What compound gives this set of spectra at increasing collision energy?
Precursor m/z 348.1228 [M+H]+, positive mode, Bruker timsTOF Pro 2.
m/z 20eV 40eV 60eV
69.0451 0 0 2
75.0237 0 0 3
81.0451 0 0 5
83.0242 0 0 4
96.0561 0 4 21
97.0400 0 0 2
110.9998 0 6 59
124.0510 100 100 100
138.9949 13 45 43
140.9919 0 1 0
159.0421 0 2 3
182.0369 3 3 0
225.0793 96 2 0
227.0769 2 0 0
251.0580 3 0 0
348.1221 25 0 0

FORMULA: C16H18ClN5O2
SMILES: O=C(c1cccc(Cl)c1)N1CCN(C(=O)Nc2ccnn2C)CC1
